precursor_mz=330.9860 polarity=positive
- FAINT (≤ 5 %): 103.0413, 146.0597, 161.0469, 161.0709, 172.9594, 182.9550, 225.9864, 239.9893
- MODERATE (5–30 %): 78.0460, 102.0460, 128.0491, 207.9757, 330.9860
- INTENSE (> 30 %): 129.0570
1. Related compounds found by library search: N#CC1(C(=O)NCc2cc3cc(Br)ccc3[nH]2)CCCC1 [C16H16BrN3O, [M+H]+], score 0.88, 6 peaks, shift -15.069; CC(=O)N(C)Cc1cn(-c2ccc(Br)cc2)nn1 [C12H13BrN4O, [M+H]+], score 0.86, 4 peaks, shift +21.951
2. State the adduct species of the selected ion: [M+H]+
3. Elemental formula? C10H11BrN4O2S
4. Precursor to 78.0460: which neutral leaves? C4H6BrN4O2S
5. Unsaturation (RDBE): 7
6. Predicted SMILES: CS(=O)(=O)NCc1cn(-c2ccccc2Br)nn1
7. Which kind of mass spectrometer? Orbitrap ID-X
8. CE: merged NCE 20/30/60
